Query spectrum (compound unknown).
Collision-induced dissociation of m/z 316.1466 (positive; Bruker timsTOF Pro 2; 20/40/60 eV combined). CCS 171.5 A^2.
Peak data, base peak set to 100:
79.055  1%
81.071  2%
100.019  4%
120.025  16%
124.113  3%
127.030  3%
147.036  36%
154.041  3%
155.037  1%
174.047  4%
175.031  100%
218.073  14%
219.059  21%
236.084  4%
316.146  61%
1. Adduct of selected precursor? [M+H]+
2. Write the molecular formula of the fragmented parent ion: C17H19FN3O2+
3. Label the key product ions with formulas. 236.084 C11H11FN3O2+, 218.073 C11H9FN3O+, 175.031 C9H4FN2O+, 174.047 C9H5FN3+, 147.036 C8H4FN2+
4. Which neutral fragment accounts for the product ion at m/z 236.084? C6H8
5. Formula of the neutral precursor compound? C17H18FN3O2
6. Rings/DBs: 10
7. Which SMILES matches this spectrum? n1ccnc2cc(F)c(C(=O)N3CCOC4CCCCC43)cc12
